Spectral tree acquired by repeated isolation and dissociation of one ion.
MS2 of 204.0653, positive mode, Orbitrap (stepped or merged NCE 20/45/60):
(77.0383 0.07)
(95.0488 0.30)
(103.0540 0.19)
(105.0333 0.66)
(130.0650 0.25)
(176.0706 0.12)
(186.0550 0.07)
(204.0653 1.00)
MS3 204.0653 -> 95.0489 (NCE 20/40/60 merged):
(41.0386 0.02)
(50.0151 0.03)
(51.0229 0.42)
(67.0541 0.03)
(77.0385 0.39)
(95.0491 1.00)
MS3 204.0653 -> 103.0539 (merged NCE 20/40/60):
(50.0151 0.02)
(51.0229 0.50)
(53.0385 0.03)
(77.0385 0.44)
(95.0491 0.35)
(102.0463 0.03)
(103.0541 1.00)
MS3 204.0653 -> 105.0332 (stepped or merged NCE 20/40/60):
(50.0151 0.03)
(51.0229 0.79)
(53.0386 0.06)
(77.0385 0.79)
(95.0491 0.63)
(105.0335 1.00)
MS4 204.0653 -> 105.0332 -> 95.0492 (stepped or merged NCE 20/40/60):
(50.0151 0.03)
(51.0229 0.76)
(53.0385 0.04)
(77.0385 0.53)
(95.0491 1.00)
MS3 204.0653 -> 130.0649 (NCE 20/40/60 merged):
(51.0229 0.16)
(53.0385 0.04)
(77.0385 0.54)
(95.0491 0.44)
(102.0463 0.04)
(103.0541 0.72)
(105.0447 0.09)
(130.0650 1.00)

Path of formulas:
C11H10NO3+ -(C2H2O3)-> C9H8N+
{"adduct": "[M+H]+", "formula": "C11H9NO3", "smiles": "Cc1nc(C(=O)O)c(-c2ccccc2)o1"}
